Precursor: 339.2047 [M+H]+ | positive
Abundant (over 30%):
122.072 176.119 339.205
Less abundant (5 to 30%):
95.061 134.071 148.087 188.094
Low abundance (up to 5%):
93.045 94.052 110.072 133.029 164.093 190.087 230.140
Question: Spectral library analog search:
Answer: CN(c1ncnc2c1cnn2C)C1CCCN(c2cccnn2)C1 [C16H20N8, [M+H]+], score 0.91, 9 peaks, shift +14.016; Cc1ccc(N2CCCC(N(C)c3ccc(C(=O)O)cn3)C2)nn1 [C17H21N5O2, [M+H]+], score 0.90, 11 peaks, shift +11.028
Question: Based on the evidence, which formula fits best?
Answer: C17H22N8
Question: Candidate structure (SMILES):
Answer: Cc1ccc(N2CCCC(N(C)c3ncnc4c3cnn4C)C2)nn1
Question: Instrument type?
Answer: Bruker timsTOF Pro 2
Question: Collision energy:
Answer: 20/40/60 eV combined
Question: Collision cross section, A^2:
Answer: 176.4
